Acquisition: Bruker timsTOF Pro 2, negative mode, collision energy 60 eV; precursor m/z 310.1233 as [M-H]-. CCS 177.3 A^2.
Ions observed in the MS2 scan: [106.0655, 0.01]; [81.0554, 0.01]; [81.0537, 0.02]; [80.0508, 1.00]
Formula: C14H21N3O3S
Fragments: 80.0508 C5H6N-
Smiles: C1(NC(=O)c2cc[nH]c2C)CCN(S(=O)(=O)C2CC2)CC1
